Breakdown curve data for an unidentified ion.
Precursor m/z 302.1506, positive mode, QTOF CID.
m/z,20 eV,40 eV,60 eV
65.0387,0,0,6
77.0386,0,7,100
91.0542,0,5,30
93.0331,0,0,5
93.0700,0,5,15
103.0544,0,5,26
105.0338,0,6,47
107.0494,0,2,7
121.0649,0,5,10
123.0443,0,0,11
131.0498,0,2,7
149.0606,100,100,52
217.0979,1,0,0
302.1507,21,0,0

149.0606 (C9H9O2+) dominates at low energy and 77.0386 (C6H5+) at high energy.
- In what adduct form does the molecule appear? [M+H]+
- Fragmentation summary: 149.0606 C9H9O2+, 123.0443 C7H7O2+, 121.0649 C8H9O+, 105.0338 C7H5O+, 103.0544 C8H7+, 93.0700 C7H9+, 91.0542 C7H7+, 77.0386 C6H5+
- Proposed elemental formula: C16H19N3O3
- Molecular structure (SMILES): c1(CNC2CC(O)C2n2cccn2)cccc2c1OCCO2
